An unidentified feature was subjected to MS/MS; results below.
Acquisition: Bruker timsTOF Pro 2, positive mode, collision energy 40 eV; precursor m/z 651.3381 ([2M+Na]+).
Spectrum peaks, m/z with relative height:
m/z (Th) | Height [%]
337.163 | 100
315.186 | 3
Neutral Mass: 314.1743
Precursor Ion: C34H44N8NaO4+
Fragments: 337.163 C17H22N4NaO2+
Formula: C17H22N4O2
Rdbe: 9
Groups: amide, methoxy, primary amine, benzene ring, pyrrolidine, pyrazole
Smiles: COc1ccc(Cn2cc(C(=O)N3CCC(CN)C3)cn2)cc1
